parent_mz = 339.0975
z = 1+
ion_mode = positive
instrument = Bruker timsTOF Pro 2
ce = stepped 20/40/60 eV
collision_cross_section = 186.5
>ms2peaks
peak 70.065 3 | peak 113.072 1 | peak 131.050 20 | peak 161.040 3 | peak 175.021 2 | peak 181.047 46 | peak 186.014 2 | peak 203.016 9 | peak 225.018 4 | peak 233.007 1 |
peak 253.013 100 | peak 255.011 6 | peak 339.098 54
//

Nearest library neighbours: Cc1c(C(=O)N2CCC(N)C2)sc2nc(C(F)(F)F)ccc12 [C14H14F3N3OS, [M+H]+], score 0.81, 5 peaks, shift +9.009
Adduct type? [M+H]+
Composition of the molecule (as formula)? C16H16F2N2O2S
Composition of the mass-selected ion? C16H17F2N2O2S+
Which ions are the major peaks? 253.013 C12H7F2O2S+; 225.018 C11H7F2OS+; 203.016 C11H7O2S+
Substructure-indicative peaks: 70.065 = pyrrolinium (proline/pyrrolidine immonium)
What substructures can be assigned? amide; secondary amine; benzene ring; pyrrolidine; thiophene
Structure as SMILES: O=C(NC1CCNC1)c1ccc(-c2ccc(OC(F)F)cc2)s1
Assigned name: 5-[4-(difluoromethoxy)phenyl]-N-(pyrrolidin-3-yl)thiophene-2-carboxamide
